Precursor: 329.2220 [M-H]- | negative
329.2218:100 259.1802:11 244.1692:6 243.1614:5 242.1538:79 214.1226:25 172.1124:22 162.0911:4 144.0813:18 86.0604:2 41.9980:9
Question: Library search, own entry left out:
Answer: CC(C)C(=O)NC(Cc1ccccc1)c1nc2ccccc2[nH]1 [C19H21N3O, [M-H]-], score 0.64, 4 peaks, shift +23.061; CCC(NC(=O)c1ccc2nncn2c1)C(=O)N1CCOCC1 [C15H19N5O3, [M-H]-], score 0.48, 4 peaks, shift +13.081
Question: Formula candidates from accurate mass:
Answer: C15H31ClN6 (-1.8 ppm), C18H29F3N2 (+3.0 ppm), C20H30N2O2 (-4.4 ppm); 7 CHNOPSFCl formulas within 5 ppm
Question: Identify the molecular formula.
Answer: C20H30N2O2
Question: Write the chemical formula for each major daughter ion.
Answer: 242.1538 C16H20NO-; 214.1226 C14H16NO-; 172.1124 C12H14N-
Question: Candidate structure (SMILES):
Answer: CC(C)NC(=O)C1(c2ccc(NC(=O)C(C)C)cc2)CCCCC1
Question: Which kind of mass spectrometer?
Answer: Orbitrap ID-X, MSn scans merged into one pseudo-MS2
Question: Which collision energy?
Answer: merged NCE 20/40/45/60
